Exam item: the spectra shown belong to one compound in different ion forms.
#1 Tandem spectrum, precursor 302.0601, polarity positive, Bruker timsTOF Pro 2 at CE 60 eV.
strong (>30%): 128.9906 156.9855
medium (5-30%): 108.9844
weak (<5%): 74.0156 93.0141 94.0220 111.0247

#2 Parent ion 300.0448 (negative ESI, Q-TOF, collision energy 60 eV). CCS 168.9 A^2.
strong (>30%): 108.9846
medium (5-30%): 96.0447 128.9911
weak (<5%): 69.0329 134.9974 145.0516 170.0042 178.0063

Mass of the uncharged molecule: 301.0528 from 302.0601 as [M+H]+; 301.0521 from 300.0448 as [M-H]-.
Neutral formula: C13H13ClFNO4. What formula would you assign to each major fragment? from the [M-H]- precursor, 128.9911 C6H3ClF-; 108.9846 C6H2Cl-; 96.0447 C5H6NO-; 69.0329 C4H5O-. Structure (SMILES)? O=C(c1ccc(Cl)cc1F)N1CCC(O)(C(=O)O)CC1.
